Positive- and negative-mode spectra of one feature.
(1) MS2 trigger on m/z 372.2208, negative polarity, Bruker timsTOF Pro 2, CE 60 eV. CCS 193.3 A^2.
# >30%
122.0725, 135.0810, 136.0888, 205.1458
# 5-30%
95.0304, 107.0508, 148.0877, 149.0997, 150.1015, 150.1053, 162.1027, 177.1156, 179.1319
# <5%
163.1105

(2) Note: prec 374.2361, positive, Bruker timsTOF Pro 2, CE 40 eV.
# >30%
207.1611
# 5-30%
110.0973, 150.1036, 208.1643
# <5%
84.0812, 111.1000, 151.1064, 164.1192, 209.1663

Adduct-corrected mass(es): 373.2281 from 372.2208 as [M-H]-, 373.2288 from 374.2361 as [M+H]+.
{"formula": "C20H28FN5O", "fragments": "from the [M+H]+ precursor, 110.0973 C7H12N+", "smiles": "CCc1nc(C2CCN(C(C)C(=O)N(C)Cc3cccc(F)c3)CC2)n[nH]1"}
